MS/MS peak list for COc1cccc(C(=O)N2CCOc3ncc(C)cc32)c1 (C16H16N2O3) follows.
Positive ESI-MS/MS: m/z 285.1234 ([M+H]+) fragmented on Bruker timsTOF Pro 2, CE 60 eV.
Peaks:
high (over 30%): [77.0386 [C6H5+] 92.0259 [C6H4O+] 107.0494 [C7H7O+]]
mid (5 to 30%): [79.0542 [C6H7+] 80.0497 [C5H6N+] 135.0444 [C8H7O2+]]
low (up to 5%): [63.0230 [C5H3+] 94.0654 [C6H8N+] 109.0526 [C6H7NO+] 123.0683 [C7H9NO+] 149.0709 [C8H9N2O+]]
